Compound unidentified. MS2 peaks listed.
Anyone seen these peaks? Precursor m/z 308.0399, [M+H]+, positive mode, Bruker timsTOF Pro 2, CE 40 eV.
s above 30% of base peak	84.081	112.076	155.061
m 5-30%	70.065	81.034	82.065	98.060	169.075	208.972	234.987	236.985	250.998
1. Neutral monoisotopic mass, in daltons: 307.0320
2. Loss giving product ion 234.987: C3H7NO
3. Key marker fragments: 84.081 = tetrahydropyridinium (piperidine type)
4. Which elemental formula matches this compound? C13H14BrN3O
5. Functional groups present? lactam; aniline nitrogen; nitrile; benzene ring; aryl bromide
6. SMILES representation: CN1CC(Nc2ccc(Br)cc2C#N)CCC1=O
